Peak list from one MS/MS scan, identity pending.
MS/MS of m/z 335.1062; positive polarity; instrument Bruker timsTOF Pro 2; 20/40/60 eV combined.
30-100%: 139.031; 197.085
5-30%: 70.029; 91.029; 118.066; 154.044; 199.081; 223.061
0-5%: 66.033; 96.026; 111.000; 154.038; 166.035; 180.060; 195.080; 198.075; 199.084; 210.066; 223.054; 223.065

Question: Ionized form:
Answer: [M+H]+
Question: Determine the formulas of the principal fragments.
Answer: 139.031 C8H8Cl+, 96.026 C5H3FN+, 91.029 C5H3N2+, 70.029 C3H4NO+, 66.033 C4H4N+
Question: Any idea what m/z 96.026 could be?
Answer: C5H3FN+
Question: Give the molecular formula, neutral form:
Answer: C16H16ClFN4O
Question: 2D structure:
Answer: O=C(Nc1ccncc1F)N1CCN(c2cccc(Cl)c2)CC1
Question: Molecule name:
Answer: 4-(3-chlorophenyl)-N-(3-fluoropyridin-4-yl)piperazine-1-carboxamide
